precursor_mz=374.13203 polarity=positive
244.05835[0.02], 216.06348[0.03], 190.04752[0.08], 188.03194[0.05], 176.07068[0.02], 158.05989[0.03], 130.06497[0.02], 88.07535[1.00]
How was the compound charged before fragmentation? [M+H]+
Molecular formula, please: C16H18F3N3O4
Fragment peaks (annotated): 190.04752 C8H7F3NO+; 188.03194 C8H5F3NO+; 88.07535 C4H10NO+
Translate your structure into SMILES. O=C(NC1CCN(c2cccc(OC(F)(F)F)c2)C1=O)N1CCCCO1
Which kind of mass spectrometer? Orbitrap ID-X
Energy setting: NCE 60
